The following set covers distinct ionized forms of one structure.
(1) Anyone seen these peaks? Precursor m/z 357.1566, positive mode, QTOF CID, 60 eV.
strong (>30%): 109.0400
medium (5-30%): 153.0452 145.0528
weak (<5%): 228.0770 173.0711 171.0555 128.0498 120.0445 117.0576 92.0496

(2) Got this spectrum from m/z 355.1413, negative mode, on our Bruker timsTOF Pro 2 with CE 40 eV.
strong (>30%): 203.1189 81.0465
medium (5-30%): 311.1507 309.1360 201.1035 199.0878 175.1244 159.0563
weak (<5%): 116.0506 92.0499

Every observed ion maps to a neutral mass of 356.1493 from 357.1566 as [M+H]+; 356.1486 from 355.1413 as [M-H]-.
FORMULA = C18H20N4O4
FRAGMENTS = from the [M-H]- precursor, 311.1507 C17H19N4O2-; 309.1360 C17H17N4O2-; 203.1189 C12H15N2O-; 201.1035 C12H13N2O-; 81.0465 C4H5N2-
SMILES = Cn1cc(C(=O)Nc2cccc(C(=O)N3CCCCC3C(=O)O)c2)cn1
